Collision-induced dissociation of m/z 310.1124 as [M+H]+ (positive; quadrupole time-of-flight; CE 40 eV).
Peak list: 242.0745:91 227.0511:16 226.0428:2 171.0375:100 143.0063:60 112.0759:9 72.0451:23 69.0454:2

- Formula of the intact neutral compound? C15H17ClFN3O
- What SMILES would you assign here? CC(C)(C(=O)NCCn1ccnc1)c1ccc(Cl)cc1F
